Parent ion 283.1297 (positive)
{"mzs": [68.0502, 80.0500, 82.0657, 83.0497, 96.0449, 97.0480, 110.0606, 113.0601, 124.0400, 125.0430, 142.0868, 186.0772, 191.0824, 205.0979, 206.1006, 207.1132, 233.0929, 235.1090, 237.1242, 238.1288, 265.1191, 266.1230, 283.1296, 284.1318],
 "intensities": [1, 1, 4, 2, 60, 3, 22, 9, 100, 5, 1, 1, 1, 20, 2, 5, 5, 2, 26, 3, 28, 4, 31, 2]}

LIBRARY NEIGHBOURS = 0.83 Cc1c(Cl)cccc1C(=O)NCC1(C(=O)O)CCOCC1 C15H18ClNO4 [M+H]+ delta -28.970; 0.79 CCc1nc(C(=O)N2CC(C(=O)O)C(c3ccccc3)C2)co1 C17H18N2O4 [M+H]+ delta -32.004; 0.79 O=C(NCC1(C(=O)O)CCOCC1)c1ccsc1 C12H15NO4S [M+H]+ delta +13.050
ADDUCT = [M+H]+
CANDIDATE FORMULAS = C10H19FN2O6 (-1.0 ppm), C13H24ClFOS (+1.4 ppm), C13H18N2O5 (+3.0 ppm), C13H19ClN4O (-8.2 ppm), C10H22N2O5S (-8.9 ppm); 25 CHNOPSFCl formulas within 10 ppm
FORMULA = C13H18N2O5
FRAGMENTS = 265.1191 C13H17N2O4+, 237.1242 C12H17N2O3+, 124.0400 C6H6NO2+, 110.0606 C6H8NO+, 96.0449 C5H6NO+
SMILES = CCc1ncoc1C(=O)N1CCC(COC)(C(=O)O)C1
INSTRUMENT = Bruker timsTOF Pro 2
COLLISION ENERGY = 20/40/60 eV combined
CCS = 162.2
